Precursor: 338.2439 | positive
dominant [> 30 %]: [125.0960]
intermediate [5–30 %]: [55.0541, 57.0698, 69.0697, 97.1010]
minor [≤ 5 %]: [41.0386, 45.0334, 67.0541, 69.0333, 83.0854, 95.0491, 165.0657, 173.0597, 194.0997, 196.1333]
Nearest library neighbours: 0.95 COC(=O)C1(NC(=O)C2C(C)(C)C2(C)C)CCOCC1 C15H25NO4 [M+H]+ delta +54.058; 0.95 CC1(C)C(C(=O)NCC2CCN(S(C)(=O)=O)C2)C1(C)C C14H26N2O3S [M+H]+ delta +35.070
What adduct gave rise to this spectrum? [M+H]+
So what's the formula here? C18H31N3O3
Peak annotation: 125.0960 C8H13O+, 57.0698 C4H9+, 55.0541 C4H7+
Which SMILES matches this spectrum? CC(C)COC(C)c1noc(CN(C)C(=O)C2C(C)(C)C2(C)C)n1
Instrument: Orbitrap ID-X, MSn scans merged into one pseudo-MS2
Energy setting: merged NCE 15/20/30/40/60
